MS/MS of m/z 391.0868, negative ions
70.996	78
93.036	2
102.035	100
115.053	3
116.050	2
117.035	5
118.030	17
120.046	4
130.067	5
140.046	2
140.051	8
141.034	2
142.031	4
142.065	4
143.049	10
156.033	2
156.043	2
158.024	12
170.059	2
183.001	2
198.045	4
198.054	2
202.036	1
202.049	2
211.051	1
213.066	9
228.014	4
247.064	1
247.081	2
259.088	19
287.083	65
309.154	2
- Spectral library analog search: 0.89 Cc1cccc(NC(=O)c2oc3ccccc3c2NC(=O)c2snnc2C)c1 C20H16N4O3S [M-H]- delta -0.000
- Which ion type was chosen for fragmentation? [M-H]-
- State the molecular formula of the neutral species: C20H16N4O3S
- Determine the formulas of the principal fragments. 158.024 C9H4NO2-, 142.031 C9H4NO-, 118.030 C7H4NO-, 117.035 C8H5O-, 102.035 C7H4N-
- What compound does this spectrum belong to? 4-methyl-N-{2-[(4-methylphenyl)carbamoyl]-1-benzofuran-3-yl}-1,2,3-thiadiazole-5-carboxamide
- Which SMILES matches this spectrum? Cc1ccc(NC(=O)c2oc3ccccc3c2NC(=O)c2snnc2C)cc1
- Instrument: Bruker timsTOF Pro 2
- Energy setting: 60 eV
- CCS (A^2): 194.3
